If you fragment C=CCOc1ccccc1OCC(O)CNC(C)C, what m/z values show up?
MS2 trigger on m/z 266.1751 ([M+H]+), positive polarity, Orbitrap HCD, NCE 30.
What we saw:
72.0805 <1.000> <C4H10N+>
116.1067 <0.292> <C6H14NO+>
56.0493 <0.108> <C3H6N+>
98.0961 <0.091> <C6H12N+>
74.0597 <0.080> <C3H8NO+>
266.1752 <0.065> <C15H24NO3+>
225.1357 <0.040> <C12H19NO3+>
58.0649 <0.039> <C3H8N+>
189.0909 <0.034> <C12H13O2+>
